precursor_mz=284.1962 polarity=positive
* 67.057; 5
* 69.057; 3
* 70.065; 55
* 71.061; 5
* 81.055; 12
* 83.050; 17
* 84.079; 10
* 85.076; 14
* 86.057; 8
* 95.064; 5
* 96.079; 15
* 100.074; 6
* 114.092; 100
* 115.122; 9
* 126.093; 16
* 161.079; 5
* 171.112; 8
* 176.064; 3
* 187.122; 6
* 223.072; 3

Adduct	[M+H]+
Neutral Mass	283.1896
Candidate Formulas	C9H26ClN7O (+0.7 ppm), C14H25N3O3 (-2.4 ppm), C11H26FN3O4 (-6.4 ppm), C10H21N9O (+7.1 ppm); 8 CHNOPSFCl formulas within 10 ppm
Formula	C14H25N3O3
Fragments	114.092 C6H12NO+; 83.050 C5H7O+; 70.065 C4H8N+
Name	1,3,3-trimethyl-4-(2-{[(oxolan-2-yl)methyl]amino}acetyl)piperazin-2-one
Smiles	CN1CCN(C(=O)CNCC2CCCO2)C(C)(C)C1=O
Instrument	Bruker timsTOF Pro 2
Collision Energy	40 eV
Ccs	173.3
